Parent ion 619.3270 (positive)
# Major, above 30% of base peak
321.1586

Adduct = [2M+Na]+
Formula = C18H22N2O2
Instrument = Bruker timsTOF Pro 2
Collision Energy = 20/40/60 eV combined
Ccs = 249.1
